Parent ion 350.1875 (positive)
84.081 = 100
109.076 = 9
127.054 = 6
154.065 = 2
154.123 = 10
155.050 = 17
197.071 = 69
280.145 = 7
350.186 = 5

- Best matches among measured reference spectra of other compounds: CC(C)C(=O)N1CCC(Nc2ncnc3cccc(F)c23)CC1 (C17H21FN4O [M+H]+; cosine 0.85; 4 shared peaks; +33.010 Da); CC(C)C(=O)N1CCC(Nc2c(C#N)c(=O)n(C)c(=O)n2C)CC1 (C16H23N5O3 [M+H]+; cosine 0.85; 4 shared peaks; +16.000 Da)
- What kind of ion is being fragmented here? [M+H]+
- Possible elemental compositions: C15H29Cl2N5 (+0.6 ppm), C10H26ClF2N7O2 (-0.7 ppm), C19H28NO3P (-1.3 ppm), C21H23N3O2 (+3.4 ppm), C13H24F5N3O2 (+3.9 ppm); 37 CHNOPSFCl formulas within 10 ppm
- Which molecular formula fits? C21H23N3O2
- Indicative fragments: 84.081 = tetrahydropyridinium (piperidine type)
- Top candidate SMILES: CC(C)C(=O)N1CCCCC1c1nnc(-c2ccc3ccccc3c2)o1
- Identify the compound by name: 2-methyl-1-{2-[5-(naphthalen-2-yl)-1,3,4-oxadiazol-2-yl]piperidin-1-yl}propan-1-one
- MS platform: Bruker timsTOF Pro 2
- Collision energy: 20/40/60 eV combined
- Collision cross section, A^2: 189.0
